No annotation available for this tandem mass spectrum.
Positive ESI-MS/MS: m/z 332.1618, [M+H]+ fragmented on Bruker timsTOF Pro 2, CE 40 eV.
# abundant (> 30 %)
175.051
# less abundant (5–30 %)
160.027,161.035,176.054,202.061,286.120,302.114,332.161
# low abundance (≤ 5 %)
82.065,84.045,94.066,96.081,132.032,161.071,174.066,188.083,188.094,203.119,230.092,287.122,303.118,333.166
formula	C17H21N3O4
smiles	COc1cccn2ncc(C(=O)N3CC(C)(C)OC4COCC43)c12
